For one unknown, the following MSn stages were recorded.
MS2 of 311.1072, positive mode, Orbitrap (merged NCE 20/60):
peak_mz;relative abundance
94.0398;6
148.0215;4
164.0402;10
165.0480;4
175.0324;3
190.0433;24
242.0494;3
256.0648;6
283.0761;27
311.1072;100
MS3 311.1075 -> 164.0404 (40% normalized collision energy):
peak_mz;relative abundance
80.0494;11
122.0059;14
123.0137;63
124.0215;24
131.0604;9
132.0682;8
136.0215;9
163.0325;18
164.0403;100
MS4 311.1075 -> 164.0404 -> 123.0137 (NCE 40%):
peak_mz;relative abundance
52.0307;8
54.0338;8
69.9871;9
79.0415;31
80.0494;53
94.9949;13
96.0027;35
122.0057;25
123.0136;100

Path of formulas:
C15H15N6S+ -(C7H7N4)-> C8H8N2S+ -(C2H3N)-> C6H5NS+
So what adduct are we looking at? [M+H]+. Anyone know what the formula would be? C15H14N6S. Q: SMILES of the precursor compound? CCn1cnc2c(Nc3ccc4sc(C)nc4c3)ncnc21.
